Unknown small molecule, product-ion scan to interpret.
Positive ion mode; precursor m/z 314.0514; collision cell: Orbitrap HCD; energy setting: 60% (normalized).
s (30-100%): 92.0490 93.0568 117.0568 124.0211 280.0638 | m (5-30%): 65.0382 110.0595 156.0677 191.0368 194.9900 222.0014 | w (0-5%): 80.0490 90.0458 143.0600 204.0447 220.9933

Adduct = [M+H]+
Neutral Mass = 313.0440
Formula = C16H12ClN3S
Rdbe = 12
Smiles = Clc1ccc(-c2ccc(SCc3cccnc3)nn2)cc1
